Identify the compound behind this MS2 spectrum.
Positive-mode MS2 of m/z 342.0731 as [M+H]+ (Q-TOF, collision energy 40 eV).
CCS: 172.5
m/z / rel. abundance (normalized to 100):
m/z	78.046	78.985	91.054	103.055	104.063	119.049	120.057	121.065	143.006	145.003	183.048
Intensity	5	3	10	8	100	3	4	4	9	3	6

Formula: C16H17ClFNO2S
Which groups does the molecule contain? secondary amine; benzene ring; aryl fluoride; aryl chloride
Translate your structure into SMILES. CS(=O)(=O)CC(NCc1cc(F)ccc1Cl)c1ccccc1
